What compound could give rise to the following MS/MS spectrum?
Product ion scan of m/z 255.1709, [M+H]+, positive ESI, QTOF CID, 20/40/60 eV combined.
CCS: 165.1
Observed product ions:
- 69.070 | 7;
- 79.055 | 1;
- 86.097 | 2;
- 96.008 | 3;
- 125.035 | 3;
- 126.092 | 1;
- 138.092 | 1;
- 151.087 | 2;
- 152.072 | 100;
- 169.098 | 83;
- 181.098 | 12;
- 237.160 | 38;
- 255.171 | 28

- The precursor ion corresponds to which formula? C13H23N2O3+
- Which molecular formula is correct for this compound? C13H22N2O3
- Unsaturation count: 4
- What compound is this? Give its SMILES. CC(C)(CO)CNC(=O)c1cc(C(C)(C)C)on1
